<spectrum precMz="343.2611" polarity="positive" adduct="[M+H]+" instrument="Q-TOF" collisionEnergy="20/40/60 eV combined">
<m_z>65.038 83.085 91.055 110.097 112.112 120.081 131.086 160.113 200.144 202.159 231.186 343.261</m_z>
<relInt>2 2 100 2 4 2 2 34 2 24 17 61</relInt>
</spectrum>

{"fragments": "231.186 C15H23N2+, 202.159 C14H20N+, 160.113 C11H14N+, 112.112 C7H14N+, 91.055 C7H7+", "formula": "C19H30N6", "groups": "secondary amine; tertiary amine; benzene ring; piperidine", "smiles": "CC1CN(Cc2ccccc2)CC(C)C1NCc1nnnn1C(C)C"}
